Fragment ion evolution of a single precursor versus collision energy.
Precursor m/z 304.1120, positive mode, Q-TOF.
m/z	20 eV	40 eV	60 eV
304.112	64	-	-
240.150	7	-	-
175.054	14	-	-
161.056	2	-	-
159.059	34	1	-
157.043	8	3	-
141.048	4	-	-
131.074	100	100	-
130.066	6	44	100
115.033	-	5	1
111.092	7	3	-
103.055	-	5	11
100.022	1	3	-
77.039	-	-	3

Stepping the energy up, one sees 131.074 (C9H9N+) lose its lead to 130.066 (C9H8N+).
Adduct: [M+H-NH3]+
Fragments: 131.074 C9H9N+; 130.066 C9H8N+; 103.055 C8H7+
Formula: C15H20N4O2S
Smiles: S(=O)(=O)(NC1Cc2ccccc2C1N)c1cn(CC)c(C)n1
